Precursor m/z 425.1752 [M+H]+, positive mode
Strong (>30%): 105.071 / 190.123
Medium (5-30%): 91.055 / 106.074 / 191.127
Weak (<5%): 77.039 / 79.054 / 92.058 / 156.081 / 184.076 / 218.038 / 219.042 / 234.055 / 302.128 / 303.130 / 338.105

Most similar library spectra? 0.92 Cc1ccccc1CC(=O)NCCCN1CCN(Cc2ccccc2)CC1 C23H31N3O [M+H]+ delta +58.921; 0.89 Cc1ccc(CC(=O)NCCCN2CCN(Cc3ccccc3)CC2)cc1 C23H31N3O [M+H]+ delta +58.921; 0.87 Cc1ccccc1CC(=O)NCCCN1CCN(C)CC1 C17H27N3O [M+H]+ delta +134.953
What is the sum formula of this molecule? C23H25ClN4O2
Assigned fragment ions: 302.128 C19H16N3O+; 190.123 C12H16NO+; 105.071 C8H9+; 91.055 C7H7+
Substructure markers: 91.055 = benzyl/tropylium
Q: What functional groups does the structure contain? tertiary amine, benzene ring, morpholine, aryl chloride
Which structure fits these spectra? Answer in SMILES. c1nn(Cc2ccccc2)c(=O)c(Cl)c1NCc1ccccc1CN1CCOCC1
Instrument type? Bruker timsTOF Pro 2
Which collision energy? 40 eV
Collision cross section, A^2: 194.3
